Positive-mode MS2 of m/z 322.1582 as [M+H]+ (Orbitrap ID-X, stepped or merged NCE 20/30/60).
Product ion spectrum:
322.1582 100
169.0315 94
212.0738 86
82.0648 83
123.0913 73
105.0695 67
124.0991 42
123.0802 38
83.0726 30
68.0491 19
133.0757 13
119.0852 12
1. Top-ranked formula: C16H23N3O2S
2. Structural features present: sulfonamide; benzene ring; pyrazole
3. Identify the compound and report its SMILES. Cc1ccc(C)c(S(=O)(=O)N(C)Cc2c(C)nn(C)c2C)c1
